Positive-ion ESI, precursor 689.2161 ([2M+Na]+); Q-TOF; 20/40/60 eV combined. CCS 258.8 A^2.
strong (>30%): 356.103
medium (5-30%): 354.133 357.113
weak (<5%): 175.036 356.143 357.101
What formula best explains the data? C16H19N3O3S
Q: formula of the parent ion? C32H38N6NaO6S2+
What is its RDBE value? 9
